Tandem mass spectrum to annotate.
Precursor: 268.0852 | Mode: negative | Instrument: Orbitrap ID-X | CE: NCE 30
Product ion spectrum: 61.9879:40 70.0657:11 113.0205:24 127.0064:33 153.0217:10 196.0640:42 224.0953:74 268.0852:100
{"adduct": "[M-H]-", "formula": "C12H16ClN3O2", "groups": "carboxylic acid; tertiary amine; pyridine; piperazine; aryl chloride", "smiles": "CC(C(=O)O)N1CCN(c2ccc(Cl)cn2)CC1"}
